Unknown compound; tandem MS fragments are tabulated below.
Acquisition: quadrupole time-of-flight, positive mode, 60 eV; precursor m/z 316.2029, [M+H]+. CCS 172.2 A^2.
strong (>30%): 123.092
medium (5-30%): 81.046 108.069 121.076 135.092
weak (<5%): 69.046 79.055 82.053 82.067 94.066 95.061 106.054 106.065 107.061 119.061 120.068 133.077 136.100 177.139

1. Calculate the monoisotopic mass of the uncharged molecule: 315.1947
2. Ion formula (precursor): C18H26N3O2+
3. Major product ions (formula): 135.092 C8H11N2+; 123.092 C7H11N2+; 121.076 C7H9N2+; 108.069 C6H8N2+; 81.046 C4H5N2+
4. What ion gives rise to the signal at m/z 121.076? C7H9N2+
5. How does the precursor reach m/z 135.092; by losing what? C10H15NO2
6. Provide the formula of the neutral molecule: C18H25N3O2
7. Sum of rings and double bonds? 8
8. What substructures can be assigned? amide, imidazole, alkyne
9. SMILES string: C#CCOCCC(=O)N1CC(C)(C)C1c1nccn1CC1CC1
